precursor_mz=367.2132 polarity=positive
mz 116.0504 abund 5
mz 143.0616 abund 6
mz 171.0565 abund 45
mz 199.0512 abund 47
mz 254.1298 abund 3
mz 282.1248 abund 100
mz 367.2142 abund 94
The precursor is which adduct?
[M+H]+
MolecularFormula:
C21H26N4O2
Q: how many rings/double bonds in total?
11
Groups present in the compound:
amide, tertiary amine, benzene ring, piperidine, pyrrolidine
What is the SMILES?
C1CCCN(CC2CCCN2C(=O)c2cccc(Oc3cnccn3)c2)C1
Proposed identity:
2-(3-{2-[(piperidin-1-yl)methyl]pyrrolidine-1-carbonyl}phenoxy)pyrazine
MS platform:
Bruker timsTOF Pro 2
Which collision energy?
stepped 20/40/60 eV
CCS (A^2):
195.5
